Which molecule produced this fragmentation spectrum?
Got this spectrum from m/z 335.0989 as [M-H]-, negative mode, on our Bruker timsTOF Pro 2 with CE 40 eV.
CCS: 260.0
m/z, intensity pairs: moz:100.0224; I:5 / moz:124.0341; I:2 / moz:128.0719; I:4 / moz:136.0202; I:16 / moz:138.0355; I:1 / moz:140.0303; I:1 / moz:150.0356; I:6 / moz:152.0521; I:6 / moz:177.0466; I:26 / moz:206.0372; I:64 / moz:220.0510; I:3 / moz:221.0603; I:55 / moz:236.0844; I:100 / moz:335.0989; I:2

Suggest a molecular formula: C15H17FN4O2S
Functional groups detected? methoxy, urea, benzene ring, aryl fluoride
Elucidated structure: COc1ccc(CN(C)C(=O)Nc2nnc(C3CC3)s2)cc1F
